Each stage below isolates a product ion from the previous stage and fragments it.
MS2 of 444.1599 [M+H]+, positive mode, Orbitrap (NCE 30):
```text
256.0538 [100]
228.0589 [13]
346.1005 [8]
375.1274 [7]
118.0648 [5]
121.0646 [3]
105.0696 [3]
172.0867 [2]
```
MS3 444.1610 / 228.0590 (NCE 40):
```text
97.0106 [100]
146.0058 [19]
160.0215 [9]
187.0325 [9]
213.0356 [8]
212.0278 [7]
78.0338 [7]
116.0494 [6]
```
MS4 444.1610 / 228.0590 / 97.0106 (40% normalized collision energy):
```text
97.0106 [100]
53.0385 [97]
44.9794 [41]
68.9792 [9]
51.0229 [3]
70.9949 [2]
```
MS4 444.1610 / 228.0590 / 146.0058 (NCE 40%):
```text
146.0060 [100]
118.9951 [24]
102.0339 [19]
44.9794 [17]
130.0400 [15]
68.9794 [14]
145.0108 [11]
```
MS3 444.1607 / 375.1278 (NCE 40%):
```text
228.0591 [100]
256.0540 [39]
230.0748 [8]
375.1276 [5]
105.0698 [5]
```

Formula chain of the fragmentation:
C23H22N7OS+, minus C11H12N4O gives C12H10N3S+
C23H22N7OS+, minus C2H3N3 gives C21H19N4OS+
- What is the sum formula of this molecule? C23H21N7OS
- Proposed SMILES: c1cccc(Cn2cncn2)c1CNC(=O)c1cc(-c2cccs2)nc2c1c(C)nn2C
